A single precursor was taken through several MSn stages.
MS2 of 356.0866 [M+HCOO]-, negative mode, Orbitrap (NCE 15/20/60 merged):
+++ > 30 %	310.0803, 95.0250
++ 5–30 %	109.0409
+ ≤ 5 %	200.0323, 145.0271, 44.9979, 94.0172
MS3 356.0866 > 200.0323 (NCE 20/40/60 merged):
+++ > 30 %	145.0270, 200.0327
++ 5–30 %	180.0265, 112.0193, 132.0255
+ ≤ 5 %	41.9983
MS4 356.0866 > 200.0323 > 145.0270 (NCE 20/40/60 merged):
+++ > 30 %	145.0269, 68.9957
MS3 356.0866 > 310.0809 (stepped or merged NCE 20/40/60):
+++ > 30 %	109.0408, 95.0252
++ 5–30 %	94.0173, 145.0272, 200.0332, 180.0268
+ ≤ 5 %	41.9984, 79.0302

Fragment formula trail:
C15H13F3N3O4- -(C6H8N2O3)-> C9H5F3NO- -(C2HNO)-> C7H4F3-
C15H13F3N3O4- -(CH2O2)-> C14H11F3N3O2-
Question: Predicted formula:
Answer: C14H12F3N3O2
Question: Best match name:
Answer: 2-METHOXY-N-{[4-(TRIFLUOROMETHYL)PHENYL]METHYL}PYRIMIDINE-5-CARBOXAMIDE
Question: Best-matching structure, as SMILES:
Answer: COc1ncc(C(=O)NCc2ccc(C(F)(F)F)cc2)cn1
